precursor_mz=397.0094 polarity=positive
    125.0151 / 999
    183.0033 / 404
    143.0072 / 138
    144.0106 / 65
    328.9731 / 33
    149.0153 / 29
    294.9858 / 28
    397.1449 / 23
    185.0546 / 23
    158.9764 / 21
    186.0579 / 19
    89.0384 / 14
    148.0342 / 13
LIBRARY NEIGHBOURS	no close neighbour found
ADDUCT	[M+H]+
NEUTRAL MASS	396.0022
FORMULA	C18H15Cl3N2S
GROUPS	thioether, benzene ring, imidazole, aryl chloride
SMILES	Clc1ccc(CSC(Cn2ccnc2)c2ccc(Cl)cc2Cl)cc1
INSTRUMENT	Orbitrap ID-X
COLLISION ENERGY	stepped or merged NCE 20/30/60
